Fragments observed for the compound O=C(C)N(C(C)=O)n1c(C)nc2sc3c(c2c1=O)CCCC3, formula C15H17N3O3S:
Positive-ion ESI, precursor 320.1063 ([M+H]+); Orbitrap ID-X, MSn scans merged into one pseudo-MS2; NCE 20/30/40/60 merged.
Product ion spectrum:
High, 30-100%: [219.0588,221.0744,278.0963]
Mid, 5-30%: [180.0478,191.0637,236.0854,320.1081]
Low, 0-5%: [42.0338,43.0179,91.0542,163.0325,176.0529,192.0351,207.0713,220.0666,260.0855]
